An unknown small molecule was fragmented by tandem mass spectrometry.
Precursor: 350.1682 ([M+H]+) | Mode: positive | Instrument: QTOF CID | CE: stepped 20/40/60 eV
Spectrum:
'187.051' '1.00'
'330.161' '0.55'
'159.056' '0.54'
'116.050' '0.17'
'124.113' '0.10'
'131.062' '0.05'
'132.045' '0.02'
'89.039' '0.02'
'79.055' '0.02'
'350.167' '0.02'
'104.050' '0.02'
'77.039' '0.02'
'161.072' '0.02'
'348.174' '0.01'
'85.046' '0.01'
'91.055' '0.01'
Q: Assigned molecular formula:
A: C18H21F2N3O2
Q: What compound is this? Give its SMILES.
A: O=C(NCCC1CCC(F)(F)CC1)c1cccc(-n2cc[nH]c2=O)c1
